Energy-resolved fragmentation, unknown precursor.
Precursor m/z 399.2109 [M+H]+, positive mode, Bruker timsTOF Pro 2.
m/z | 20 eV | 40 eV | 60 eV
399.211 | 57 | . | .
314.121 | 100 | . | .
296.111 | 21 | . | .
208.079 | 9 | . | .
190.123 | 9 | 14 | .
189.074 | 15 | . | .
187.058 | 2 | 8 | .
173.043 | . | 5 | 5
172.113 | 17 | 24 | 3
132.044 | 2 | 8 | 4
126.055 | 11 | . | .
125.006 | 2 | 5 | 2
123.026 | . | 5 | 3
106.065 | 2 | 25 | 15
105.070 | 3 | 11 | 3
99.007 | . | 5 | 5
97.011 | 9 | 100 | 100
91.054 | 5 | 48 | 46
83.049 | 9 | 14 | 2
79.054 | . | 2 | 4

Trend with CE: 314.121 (C18H20NO2S+) dominant early, 97.011 (C5H5S+) dominant late.
FRAGMENTS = 314.121 C18H20NO2S+, 296.111 C18H18NOS+, 190.123 C12H16NO+, 172.113 C12H14N+, 126.055 C6H8NO2+, 106.065 C7H8N+, 105.070 C8H9+, 97.011 C5H5S+
FORMULA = C23H30N2O2S
SMILES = c1cccc(CN(CC2(CO)CC2)C(=O)c2ccc(CN3CCCCC3)s2)c1
